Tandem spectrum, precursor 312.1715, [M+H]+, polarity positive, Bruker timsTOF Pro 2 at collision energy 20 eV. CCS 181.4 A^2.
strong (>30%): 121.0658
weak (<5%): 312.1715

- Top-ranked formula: C18H21N3O2
- Any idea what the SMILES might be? COc1ccc(Cn2ccc(NC(=O)C3C4CCCC43)n2)cc1
